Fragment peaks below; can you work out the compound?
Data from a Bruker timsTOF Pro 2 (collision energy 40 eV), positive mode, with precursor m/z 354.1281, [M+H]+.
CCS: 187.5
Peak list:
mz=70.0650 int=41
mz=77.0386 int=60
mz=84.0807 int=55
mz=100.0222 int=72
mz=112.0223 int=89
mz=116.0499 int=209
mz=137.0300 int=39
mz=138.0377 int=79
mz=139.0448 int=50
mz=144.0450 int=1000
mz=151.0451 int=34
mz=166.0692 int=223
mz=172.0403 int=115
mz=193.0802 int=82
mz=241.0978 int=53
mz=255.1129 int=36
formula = C19H19N3O2S
smiles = Cc1csc(C2CCCCN2C(=O)c2cc(-c3ccccc3)no2)n1
